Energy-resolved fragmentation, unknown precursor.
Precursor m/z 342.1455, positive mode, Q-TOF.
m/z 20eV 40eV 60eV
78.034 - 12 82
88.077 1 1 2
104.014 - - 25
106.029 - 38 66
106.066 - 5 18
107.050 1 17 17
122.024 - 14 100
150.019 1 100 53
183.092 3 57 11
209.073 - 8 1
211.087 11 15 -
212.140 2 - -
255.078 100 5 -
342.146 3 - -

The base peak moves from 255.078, C14H11N2O3+, at the lowest energy to 122.024, C6H4NO2+, at the highest.
ADDUCT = [M+H]+
FRAGMENTS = 255.078 C14H11N2O3+; 211.087 C13H11N2O+; 183.092 C12H11N2+; 150.019 C7H4NO3+; 122.024 C6H4NO2+; 106.066 C7H8N+; 106.029 C6H4NO+; 104.014 C6H2NO+
FORMULA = C18H19N3O4
SMILES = O=C(Nc1ccc(CN2CCOCC2)cc1)c1ccc(C(=O)O)nc1
